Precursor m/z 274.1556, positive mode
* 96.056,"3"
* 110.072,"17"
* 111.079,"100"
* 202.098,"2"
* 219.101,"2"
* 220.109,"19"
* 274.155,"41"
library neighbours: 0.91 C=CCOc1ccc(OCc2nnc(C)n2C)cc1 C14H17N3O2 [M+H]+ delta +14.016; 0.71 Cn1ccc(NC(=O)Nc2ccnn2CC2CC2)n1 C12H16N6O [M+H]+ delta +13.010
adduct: [M+H]+
formula: C15H19N3O2
precursor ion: C15H20N3O2+
fragments: 220.109 C11H14N3O2+; 111.079 C7H11O+; 110.072 C5H8N3+
smiles: Cc1nnc(COc2ccc(OCC3CC3)cc2)n1C
name: 3-{[4-(cyclopropylmethoxy)phenoxy]methyl}-4,5-dimethyl-4H-1,2,4-triazole
instrument: Bruker timsTOF Pro 2
collision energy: 20/40/60 eV combined
ccs: 174.8
